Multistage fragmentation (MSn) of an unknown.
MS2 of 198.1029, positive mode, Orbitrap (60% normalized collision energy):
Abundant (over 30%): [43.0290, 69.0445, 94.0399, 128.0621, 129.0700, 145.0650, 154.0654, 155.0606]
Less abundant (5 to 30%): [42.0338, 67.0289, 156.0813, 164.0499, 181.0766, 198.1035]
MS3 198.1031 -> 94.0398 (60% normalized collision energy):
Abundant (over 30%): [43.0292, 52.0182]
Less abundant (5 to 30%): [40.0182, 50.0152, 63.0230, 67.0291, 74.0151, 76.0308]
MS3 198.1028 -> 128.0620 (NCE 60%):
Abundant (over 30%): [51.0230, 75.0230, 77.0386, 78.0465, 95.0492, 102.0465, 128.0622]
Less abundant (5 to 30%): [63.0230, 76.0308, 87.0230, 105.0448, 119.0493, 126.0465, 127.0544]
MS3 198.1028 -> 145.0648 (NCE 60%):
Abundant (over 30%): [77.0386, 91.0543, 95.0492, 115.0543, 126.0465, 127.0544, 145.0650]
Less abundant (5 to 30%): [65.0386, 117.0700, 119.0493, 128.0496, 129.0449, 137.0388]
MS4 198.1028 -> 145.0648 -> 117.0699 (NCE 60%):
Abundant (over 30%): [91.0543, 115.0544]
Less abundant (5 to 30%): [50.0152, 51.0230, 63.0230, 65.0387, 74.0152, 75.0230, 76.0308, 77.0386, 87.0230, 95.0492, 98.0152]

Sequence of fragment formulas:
C12H12N3+ -(C8H8)-> C4H4N3+
{"adduct": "[M+H]+", "formula": "C12H11N3", "smiles": "Nc1nccc(C=Cc2ccccc2)n1"}
